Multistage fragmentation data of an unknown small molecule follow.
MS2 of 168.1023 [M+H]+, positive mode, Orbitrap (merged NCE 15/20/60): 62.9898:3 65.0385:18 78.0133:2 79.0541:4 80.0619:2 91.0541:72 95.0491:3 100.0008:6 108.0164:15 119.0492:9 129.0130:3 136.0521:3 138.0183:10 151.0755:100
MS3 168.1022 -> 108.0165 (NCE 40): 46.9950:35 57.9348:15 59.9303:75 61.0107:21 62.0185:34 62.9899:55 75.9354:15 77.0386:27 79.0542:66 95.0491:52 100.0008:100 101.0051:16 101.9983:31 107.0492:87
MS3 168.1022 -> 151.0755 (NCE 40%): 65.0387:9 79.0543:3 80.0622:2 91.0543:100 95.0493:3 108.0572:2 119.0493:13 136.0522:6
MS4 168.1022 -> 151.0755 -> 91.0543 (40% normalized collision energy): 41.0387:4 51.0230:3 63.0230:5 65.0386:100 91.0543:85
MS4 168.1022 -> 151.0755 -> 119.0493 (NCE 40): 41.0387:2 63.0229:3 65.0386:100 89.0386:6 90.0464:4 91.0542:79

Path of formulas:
C9H14NO2+ -(H3N)-> C9H11O2+ -(C2H4O2)-> C7H7+
C9H14NO2+ -(H3N)-> C9H11O2+ -(CH4O)-> C8H7O+
Best-fit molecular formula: C9H13NO2. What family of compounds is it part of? Methoxyphenols. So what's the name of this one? 4-(2-Aminoethyl)-2-methoxyphenol. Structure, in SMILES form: COc1cc(CCN)ccc1O.
